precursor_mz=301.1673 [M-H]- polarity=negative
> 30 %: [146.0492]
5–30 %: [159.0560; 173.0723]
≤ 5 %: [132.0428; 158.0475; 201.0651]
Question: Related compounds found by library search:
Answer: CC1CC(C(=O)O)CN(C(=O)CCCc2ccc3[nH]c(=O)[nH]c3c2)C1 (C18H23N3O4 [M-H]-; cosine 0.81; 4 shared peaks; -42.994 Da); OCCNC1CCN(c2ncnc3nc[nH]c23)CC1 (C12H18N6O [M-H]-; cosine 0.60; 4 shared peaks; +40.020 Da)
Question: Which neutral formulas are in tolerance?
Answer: C16H22N4O2 (+1.0 ppm), C16H30OS2 (+2.5 ppm), C14H27N2O3P (-4.5 ppm), C15H27ClN2O2 (-5.1 ppm), C9H19FN10O (+6.1 ppm); 17 CHNOPSFCl formulas within 10 ppm
Question: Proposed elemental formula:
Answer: C16H22N4O2
Question: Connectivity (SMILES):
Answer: CC1CNCCN1C(=O)CCCc1ccc2[nH]c(=O)[nH]c2c1
Question: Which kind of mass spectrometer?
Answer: Bruker timsTOF Pro 2
Question: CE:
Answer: 60 eV
Question: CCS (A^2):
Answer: 174.1
